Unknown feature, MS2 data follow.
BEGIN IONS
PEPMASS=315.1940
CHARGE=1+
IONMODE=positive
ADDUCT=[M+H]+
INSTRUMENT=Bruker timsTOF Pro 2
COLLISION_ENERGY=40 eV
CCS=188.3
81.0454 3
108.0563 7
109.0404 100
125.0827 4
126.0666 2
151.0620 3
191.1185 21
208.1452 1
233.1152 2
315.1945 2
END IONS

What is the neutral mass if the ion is [M+H]+? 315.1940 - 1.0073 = 314.1867 Da.
The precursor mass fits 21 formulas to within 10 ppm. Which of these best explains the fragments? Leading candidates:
C13H23FN6O2 +0.2 ppm, 100%
C14H27N4O2P -1.4 ppm, 100%
C10H24F2N6O3 -3.4 ppm, 92%
C16H22N6O +3.9 ppm, 100%
C13H26N6OS -6.9 ppm, 99%
Tied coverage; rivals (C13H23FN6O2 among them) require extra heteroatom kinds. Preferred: C16H22N6O, +3.9 ppm, RDBE 9.
Identify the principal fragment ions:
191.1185 C11H15N2O+, loss of C5H8N4
151.0620 C6H7N4O+, loss of C10H16N2
125.0827 C5H9N4+, loss of C11H14N2O
109.0404 C5H5N2O+, loss of C11H18N4
108.0563 C5H6N3+, loss of C11H17N3O
Substructure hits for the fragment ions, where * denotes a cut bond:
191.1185 *C(=O)c1cnn(C2CCCCC2)c1C
151.0620 *C(=O)NCc1cncnc1N
125.0827 *NCc1cncnc1N
109.0404 *C(=O)c1cnn(*)c1C
Hence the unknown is Cc1c(C(=O)NCc2cncnc2N)cnn1C1CCCCC1, corresponding to C16H22N6O.
